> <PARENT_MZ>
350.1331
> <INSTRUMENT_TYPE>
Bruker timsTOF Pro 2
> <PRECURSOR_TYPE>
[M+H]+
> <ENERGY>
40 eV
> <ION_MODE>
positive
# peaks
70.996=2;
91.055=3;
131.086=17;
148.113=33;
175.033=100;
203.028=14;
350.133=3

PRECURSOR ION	C20H20N3OS+
DIAGNOSTIC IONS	91.055 = benzyl/tropylium
FORMULA	C20H19N3OS
RDBE	13
GROUPS	amide, benzene ring, pyridine, pyrrolidine, thiazole
SMILES	O=C(Cc1csc(-c2cccnc2)n1)N1CCC(c2ccccc2)C1
